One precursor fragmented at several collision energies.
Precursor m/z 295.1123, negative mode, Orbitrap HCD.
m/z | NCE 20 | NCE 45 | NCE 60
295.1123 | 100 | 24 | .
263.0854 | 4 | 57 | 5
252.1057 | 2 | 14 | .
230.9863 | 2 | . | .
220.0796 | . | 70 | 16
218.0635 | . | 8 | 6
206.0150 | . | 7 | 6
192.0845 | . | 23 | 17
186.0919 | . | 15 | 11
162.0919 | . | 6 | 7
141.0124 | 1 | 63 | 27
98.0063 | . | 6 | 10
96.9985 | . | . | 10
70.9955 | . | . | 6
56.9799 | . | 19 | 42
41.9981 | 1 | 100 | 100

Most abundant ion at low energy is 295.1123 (C14H19N2O3S-); at high energy it is 41.9981 (CNO-).
- By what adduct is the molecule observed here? [M-H]-
- Candidate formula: C14H20N2O3S
- Connectivity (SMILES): COC1(C(=O)Nc2csc(C(N)=O)c2)CCCCCC1
